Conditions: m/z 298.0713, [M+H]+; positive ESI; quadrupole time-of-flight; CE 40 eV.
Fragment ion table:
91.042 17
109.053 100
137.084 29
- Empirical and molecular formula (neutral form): C14H13F2NO2S
- What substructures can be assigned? benzene ring, pyridine, aryl fluoride
- Structure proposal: CCOc1cccc(CS(=O)c2cc(F)ccc2F)n1
